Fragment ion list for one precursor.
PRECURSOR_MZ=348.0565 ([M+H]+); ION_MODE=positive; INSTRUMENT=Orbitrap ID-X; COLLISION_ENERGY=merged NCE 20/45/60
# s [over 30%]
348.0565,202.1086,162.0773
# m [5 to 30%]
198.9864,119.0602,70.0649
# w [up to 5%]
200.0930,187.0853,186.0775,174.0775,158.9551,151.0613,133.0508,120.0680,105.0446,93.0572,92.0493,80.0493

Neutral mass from [M+H]+: 348.0565 - 1.0073 = 347.0492 Da.
Elemental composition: C13H14BrN7, -0.5 ppm, RDBE 10.
So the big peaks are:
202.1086 C10H12N5+, loss of C3H3BrN2
198.9864 C7H8BrN2+, loss of C6H7N5
187.0853 C9H9N5+, loss of C4H6BrN2
162.0773 C7H8N5+, loss of C6H7BrN2
158.9551 C4H4BrN2+, loss of C9H11N5
133.0508 C6H5N4+, loss of C7H10BrN3
120.0680 C7H8N2+, loss of C6H7BrN5
119.0602 C7H7N2+, loss of C6H8BrN5
70.0649 C4H8N+, loss of C9H7BrN6
The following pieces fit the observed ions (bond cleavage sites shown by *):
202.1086 *CC1CN(c2ncnc3c2cnn3C)C1
198.9864 *CC(C*)Cn1cc(Br)cn1
187.0853 *C1CN(c2ncnc3c2cnn3C)C1
158.9551 *Cn1cc(Br)cn1
What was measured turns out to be Cn1ncc2c(N3CC(Cn4cc(Br)cn4)C3)ncnc21, i.e. C13H14BrN7.
